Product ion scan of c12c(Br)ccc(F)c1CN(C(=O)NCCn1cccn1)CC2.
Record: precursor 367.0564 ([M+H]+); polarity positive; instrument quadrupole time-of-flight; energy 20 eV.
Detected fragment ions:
138.067 100
229.998 70
299.019 19
367.057 8
